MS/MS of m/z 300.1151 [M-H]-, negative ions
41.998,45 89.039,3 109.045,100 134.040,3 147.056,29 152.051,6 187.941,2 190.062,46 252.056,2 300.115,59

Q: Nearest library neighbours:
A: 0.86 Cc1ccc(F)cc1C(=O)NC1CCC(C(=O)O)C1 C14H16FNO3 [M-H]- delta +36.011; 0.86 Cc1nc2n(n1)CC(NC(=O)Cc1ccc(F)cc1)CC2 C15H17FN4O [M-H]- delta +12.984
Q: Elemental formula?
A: C16H16FN3O2
Q: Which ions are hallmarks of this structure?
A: 41.998 = cyanate
Q: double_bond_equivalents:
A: 10
Q: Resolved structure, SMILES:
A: O=C(Cc1cccc(F)c1)NC1CCc2n[nH]c(=O)cc2C1
Q: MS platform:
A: Orbitrap ID-X
Q: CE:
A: NCE 20/30/60 merged
